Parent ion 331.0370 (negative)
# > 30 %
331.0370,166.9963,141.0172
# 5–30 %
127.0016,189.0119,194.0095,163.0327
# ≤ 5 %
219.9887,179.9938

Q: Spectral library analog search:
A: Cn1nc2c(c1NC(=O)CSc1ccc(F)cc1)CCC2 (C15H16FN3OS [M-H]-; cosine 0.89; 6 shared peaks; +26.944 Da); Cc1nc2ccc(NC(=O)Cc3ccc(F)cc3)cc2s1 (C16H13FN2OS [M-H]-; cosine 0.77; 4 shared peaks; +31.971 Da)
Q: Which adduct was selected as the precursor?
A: [M-H]-
Q: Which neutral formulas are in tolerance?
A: C24H6F2 (+1.6 ppm), C9H15F6O2PS (+2.5 ppm), C16H13FN2OS2 (-3.2 ppm); 54 CHNOPSFCl formulas within 5 ppm
Q: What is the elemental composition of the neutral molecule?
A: C16H13FN2OS2
Q: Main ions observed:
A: 189.0119 C9H5N2OS-, 141.0172 C7H6FS-, 127.0016 C6H4FS-
Q: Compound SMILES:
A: Cc1nc2cc(NC(=O)CSc3ccc(F)cc3)ccc2s1
Q: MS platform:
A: Orbitrap ID-X
Q: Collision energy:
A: NCE 20
